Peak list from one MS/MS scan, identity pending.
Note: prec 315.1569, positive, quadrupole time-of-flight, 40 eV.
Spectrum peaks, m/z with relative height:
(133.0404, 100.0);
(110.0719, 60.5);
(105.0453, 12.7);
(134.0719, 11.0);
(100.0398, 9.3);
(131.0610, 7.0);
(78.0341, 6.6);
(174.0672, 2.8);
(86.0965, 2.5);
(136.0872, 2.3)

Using [M+H]+, the arithmetic 315.1569 - 1.0073 gives 314.1496 Da for M.
10 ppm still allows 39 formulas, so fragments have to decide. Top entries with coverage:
C15H18N6O2 +1.6 ppm, 100%
C12H19FN6O3 -2.0 ppm, 100%
C13H23N4O3P -3.7 ppm, 100%
C12H22N6O2S -9.1 ppm, 99%
Rather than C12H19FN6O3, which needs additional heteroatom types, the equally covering C15H18N6O2 is selected (+1.6 ppm, RDBE 10).
Formulas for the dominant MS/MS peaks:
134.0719 C7H8N3+, loss of C8H11N3O2
133.0404 C7H5N2O+, loss of C8H14N4O
110.0719 C5H8N3+, loss of C10H11N3O2
105.0453 C6H5N2+, loss of C9H14N4O2
100.0398 C4H6NO2+, loss of C11H13N5
Structural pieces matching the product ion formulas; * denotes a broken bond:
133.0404 *C(=O)c1cc(C#N)cn1C
110.0719 *CC(*)c1nc(C)n[nH]1
105.0453 *c1cc(C#N)cn1C
The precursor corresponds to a C15H18N6O2 species with structure c1(C2CC(OC)CN2C(=O)c2cc(C#N)cn2C)nc(C)n[nH]1.
